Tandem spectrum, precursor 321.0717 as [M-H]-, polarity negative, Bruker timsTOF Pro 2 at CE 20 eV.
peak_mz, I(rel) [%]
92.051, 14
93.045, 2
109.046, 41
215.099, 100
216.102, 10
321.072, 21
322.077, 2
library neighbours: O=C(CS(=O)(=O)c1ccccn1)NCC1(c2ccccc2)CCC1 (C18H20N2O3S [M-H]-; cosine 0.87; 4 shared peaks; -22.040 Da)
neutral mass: 322.0787
formula: C15H15FN2O3S
fragments: 109.046 C7H6F-
smiles: O=C(CS(=O)(=O)c1ccccn1)NCCc1ccc(F)cc1
